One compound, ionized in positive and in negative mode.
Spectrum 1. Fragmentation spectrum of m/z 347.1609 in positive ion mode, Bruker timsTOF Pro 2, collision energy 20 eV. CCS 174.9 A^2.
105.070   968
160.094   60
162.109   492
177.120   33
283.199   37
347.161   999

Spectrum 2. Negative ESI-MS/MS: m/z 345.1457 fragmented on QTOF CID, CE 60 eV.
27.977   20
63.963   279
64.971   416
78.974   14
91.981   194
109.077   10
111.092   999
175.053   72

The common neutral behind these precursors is 346.1536 from 347.1609 as [M+H]+, 346.1530 from 345.1457 as [M-H]-.
Provide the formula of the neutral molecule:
C16H24F2N2O2S
Major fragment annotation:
from the [M-H]- precursor, 175.053 C6H11N2O2S-, 111.092 C6H11N2-, 91.981 CH2NO2S-, 64.971 HO2S-, 63.963 O2S-
Output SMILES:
Cc1cccc(CS(=O)(=O)NCC2CCN(CC(F)F)CC2)c1
